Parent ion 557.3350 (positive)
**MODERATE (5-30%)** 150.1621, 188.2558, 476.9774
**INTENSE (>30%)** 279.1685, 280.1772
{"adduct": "[2M+H]+", "formula": "C15H22N2O3", "rdbe": "6", "instrument": "Bruker timsTOF Pro 2", "collision_energy": "40 eV", "ccs": "225.4"}
